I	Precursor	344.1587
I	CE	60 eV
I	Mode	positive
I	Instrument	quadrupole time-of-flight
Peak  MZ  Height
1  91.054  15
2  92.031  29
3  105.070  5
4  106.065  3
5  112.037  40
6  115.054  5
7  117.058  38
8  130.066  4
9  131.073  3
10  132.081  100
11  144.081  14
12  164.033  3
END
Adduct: [M+H]+
Formula: C16H20F3N3O2
Smiles: CN(C)C(=O)Cc1ccccc1NC1CCN(CC(F)(F)F)C1=O
Name: N,N-dimethyl-2-(2-{[2-oxo-1-(2,2,2-trifluoroethyl)pyrrolidin-3-yl]amino}phenyl)acetamide
